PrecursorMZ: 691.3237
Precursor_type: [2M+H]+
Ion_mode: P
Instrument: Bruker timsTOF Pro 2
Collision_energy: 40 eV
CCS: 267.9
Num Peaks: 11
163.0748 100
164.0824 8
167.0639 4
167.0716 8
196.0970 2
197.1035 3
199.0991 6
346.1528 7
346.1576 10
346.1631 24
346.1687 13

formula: C19H23NO5
smiles: O=C(O)C12CCC(C(=O)NCc3ccc4c(c3)OCCCO4)(CC1)C2
